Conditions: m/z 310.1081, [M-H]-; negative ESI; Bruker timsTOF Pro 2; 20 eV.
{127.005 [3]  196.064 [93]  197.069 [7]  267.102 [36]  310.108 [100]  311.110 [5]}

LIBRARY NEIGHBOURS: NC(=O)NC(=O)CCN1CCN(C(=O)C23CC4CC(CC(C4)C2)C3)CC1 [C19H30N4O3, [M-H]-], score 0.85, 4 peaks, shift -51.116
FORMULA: C13H18ClN5O2
FRAGMENTS: 267.102 C12H16ClN4O-, 196.064 C9H11ClN3-
SMILES: c1cc(Cl)cc(N2CCN(CCC(=O)NC(N)=O)CC2)n1
